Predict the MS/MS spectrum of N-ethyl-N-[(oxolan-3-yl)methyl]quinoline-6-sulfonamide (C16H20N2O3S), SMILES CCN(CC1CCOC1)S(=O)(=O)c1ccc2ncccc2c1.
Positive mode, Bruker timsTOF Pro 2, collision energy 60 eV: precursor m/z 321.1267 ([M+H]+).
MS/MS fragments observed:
Tall [above 30% of base peak] at m/z 129.058 [C9H7N+].
Medium [5-30%] at m/z 102.047; 128.050 [C9H6N+]; 146.061.
Short [below 5%] at m/z 77.039 [C6H5+]; 78.046 [C6H6+]; 117.058; 118.065.
